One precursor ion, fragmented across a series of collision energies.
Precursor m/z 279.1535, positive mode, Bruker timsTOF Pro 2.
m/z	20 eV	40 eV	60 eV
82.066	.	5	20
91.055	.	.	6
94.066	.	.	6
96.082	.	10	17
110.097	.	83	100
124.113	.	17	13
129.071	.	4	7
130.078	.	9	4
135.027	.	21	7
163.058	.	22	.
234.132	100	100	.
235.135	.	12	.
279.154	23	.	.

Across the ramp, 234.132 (C14H20NS+) is the base peak at the low end and 110.097 (C7H12N+) at the high end.
Precursor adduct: [M+H]+. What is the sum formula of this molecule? C15H22N2OS. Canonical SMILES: c1(SCC2CCN(C(CC)C(N)=O)C2)ccccc1.
